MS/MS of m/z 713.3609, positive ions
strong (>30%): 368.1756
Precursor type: [2M+Na]+. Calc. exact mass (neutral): 345.1853. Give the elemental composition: C19H24FN3O2. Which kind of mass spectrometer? Bruker timsTOF Pro 2. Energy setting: 40 eV. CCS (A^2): 271.4.
